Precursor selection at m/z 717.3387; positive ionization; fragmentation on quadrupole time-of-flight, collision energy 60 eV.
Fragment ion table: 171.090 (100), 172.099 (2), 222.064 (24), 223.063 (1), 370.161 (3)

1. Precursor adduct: [2M+Na]+
2. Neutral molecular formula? C20H21N5O
3. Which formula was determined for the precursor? C40H42N10NaO2+
4. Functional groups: urea, benzene ring, pyridine, pyrazole
5. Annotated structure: O=C(Nc1ccn(Cc2ccccc2)n1)N(Cc1ccccn1)C1CC1
6. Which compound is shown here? 3-(1-benzyl-1H-pyrazol-3-yl)-1-cyclopropyl-1-[(pyridin-2-yl)methyl]urea
